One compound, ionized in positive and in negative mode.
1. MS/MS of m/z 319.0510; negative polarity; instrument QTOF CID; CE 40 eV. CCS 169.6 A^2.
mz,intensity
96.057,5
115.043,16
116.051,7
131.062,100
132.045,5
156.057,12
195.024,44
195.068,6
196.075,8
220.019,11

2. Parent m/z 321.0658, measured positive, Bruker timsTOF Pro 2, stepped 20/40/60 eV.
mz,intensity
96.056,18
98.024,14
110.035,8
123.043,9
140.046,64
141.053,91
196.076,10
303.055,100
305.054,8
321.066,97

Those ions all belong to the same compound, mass 320.0583 from 319.0510 as [M-H]-, 320.0585 from 321.0658 as [M+H]+.
{"formula": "C13H12N4O4S", "fragments": "from the [M+H]+ precursor, 303.055 C13H11N4O3S+; 140.046 C5H6N3O2+; 110.035 C4H4N3O+; 96.056 C4H6N3+", "smiles": "Cc1cccc(S(=O)(=O)Nc2cc(C(=O)O)n(C)n2)c1C#N"}
